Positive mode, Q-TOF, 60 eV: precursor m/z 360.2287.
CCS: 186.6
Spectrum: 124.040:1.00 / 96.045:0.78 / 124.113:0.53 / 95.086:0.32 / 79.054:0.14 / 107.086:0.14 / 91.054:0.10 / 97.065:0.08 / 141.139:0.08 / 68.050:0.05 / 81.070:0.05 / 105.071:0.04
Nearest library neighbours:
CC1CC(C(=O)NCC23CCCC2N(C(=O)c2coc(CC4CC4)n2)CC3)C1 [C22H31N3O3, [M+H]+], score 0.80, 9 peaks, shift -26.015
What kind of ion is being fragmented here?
[M+H]+
Uncharged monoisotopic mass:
359.2209
Which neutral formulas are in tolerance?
C20H29N3O3 (+1.5 ppm), C17H30FN3O4 (-1.7 ppm), C10H30FN9O2S (-3.6 ppm), C14H31F2N3O5 (-4.9 ppm); 28 CHNOPSFCl formulas within 10 ppm
Composition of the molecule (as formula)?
C20H29N3O3
Fragmentation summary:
124.113 C8H14N+; 124.040 C6H6NO2+; 96.045 C5H6NO+
Enter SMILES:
CCC1CC1C(=O)NCC1C2CCCC1N(C(=O)CCc1ccon1)C2
Compound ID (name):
2-ethyl-N-({6-[3-(1,2-oxazol-3-yl)propanoyl]-6-azabicyclo[3.2.1]octan-8-yl}methyl)cyclopropane-1-carboxamide
